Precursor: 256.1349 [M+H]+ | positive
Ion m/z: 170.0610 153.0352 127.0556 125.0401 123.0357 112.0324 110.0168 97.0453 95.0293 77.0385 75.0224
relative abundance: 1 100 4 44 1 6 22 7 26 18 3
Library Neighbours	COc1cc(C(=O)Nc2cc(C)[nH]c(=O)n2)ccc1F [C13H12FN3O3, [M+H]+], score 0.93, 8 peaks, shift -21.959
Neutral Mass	255.1271
Candidate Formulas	C13H18FNO3 (+2.2 ppm), C10H19F2NO4 (-2.3 ppm), C16H17NO2 (+6.6 ppm), C8H21N3O4S (+9.2 ppm); 16 CHNOPSFCl formulas within 10 ppm
Formula	C13H18FNO3
Fragments	153.0352 C8H6FO2+, 127.0556 C7H8FO+, 125.0401 C7H6FO+, 112.0324 C6H5FO+, 110.0168 C6H3FO+, 97.0453 C6H6F+, 95.0293 C6H4F+, 77.0385 C6H5+
Rdbe	5
Smiles	c1ccc(OC)c(F)c1C(=O)NC(CO)C(C)C
Instrument	Bruker timsTOF Pro 2
Collision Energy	40 eV
Ccs	155.5
